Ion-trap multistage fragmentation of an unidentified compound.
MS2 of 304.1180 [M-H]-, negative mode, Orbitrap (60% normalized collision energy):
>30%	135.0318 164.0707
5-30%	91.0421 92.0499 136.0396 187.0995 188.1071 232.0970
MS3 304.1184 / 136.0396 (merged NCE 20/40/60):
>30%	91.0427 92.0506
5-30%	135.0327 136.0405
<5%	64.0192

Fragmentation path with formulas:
C16H18NO5-, minus C9H12O3 gives C7H6NO2-
Give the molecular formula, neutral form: C16H19NO5
SMILES: CCOC(=O)c1ccc(NC(=O)C2CCC(C(=O)O)C2)cc1
